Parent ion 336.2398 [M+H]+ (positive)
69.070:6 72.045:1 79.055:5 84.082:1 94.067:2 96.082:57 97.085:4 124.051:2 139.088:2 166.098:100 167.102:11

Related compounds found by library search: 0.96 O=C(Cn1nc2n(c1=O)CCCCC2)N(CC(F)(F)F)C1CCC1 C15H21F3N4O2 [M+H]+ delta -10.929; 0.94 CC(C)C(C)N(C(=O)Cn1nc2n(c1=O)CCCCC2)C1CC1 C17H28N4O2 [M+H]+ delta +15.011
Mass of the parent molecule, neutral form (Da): 335.2321
Formulas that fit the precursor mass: C17H29N5O2 (+1.2 ppm), C15H34N3O3P (-3.7 ppm), C15H28F3N5 (+8.5 ppm), C17H34FNO2S (+9.2 ppm); 11 CHNOPSFCl formulas within 10 ppm
Which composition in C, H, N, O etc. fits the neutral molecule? C17H29N5O2
Fragment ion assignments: 166.098 C8H12N3O+, 96.082 C6H10N+, 79.055 C6H7+, 69.070 C5H9+
What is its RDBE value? 6
Molecular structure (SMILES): CC(C)N(CCNC(=O)Cn1nc2n(c1=O)CCCCC2)C1CC1
Instrument: Bruker timsTOF Pro 2
Collision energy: 60 eV
CCS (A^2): 181.6
